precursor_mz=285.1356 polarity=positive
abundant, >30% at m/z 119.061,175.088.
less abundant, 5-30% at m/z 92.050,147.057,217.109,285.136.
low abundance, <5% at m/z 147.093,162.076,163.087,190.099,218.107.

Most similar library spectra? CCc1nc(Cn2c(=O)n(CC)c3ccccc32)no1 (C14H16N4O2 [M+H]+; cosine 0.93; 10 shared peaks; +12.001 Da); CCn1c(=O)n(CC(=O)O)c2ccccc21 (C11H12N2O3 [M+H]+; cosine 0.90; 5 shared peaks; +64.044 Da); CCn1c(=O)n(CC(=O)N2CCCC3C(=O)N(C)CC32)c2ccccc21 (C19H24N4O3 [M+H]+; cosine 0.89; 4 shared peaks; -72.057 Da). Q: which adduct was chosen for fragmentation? [M+H]+. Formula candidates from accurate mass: C10H19F3N4S (+0.3 ppm), C8H16N10S (+1.1 ppm), C15H16N4O2 (+3.5 ppm), C10H22FN2O4P (-6.3 ppm); 26 CHNOPSFCl formulas within 10 ppm. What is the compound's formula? C15H16N4O2. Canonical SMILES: CCn1c(=O)n(Cc2noc(C3CC3)n2)c2ccccc21. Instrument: Bruker timsTOF Pro 2. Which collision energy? stepped 20/40/60 eV.
